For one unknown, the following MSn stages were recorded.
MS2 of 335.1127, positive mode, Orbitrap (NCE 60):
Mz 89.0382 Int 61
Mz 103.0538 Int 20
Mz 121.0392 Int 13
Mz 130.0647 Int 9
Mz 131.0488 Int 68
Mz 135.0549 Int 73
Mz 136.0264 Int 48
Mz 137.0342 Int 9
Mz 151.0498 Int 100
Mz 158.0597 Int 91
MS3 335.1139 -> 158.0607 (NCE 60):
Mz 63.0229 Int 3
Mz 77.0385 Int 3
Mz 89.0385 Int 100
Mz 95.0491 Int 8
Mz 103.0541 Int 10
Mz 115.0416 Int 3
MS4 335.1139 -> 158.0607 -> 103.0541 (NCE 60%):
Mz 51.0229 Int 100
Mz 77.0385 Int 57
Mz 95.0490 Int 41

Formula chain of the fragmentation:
C18H15N4O3+ -(C8H7N3O2)-> C10H8NO+ -(C2HNO)-> C8H7+
ADDUCT	[M+H]+
FORMULA	C18H14N4O3
SMILES	COc1ccc(-c2noc(-c3cc4ccccc4c(=O)n3C)n2)cn1
